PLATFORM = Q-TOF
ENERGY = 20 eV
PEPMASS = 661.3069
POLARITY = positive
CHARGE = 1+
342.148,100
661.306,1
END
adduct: [2M+Na]+
formula: C18H22FNO3
